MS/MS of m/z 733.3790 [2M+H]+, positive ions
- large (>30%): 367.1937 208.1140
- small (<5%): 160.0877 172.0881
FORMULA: C21H23FN4O
RDBE: 12
SMILES: c1(C)cc(C2CN(Cc3nnc(-c4ccccc4)n3C)CCO2)ccc1F
INSTRUMENT: Bruker timsTOF Pro 2
COLLISION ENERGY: stepped 20/40/60 eV
CCS: 270.6
